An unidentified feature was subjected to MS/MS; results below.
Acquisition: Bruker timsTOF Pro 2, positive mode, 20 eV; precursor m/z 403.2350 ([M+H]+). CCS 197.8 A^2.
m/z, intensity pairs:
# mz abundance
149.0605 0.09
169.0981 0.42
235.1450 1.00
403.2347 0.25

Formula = C21H30N4O4
Smiles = CCN1CCCC(NC(=O)N2CCN(C(=O)c3ccc(C)c(OC)c3)CC2)C1=O
Name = N-(1-ethyl-2-oxopiperidin-3-yl)-4-(3-methoxy-4-methylbenzoyl)piperazine-1-carboxamide
